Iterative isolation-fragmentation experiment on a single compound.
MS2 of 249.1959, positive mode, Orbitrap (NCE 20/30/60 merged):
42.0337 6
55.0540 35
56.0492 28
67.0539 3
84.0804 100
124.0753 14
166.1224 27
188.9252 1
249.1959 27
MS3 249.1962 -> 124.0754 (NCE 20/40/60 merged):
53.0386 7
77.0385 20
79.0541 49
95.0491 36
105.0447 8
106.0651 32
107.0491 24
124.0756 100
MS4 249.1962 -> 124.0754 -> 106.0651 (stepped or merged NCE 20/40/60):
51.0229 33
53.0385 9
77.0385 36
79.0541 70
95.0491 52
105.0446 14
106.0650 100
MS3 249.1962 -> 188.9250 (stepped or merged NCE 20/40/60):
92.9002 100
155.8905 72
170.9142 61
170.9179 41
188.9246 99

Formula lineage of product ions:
C15H25N2O+ -(C8H15N)-> C7H10NO+ -(H2O)-> C7H8N+
So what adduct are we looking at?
[M+H]+
What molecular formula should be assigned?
C15H24N2O
Structure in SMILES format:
c1(C)cc(N)c(OC(C)C)cc1C1CCNCC1
Putative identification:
2-isopropoxy-5-methyl-4-(piperidin-4-yl)aniline
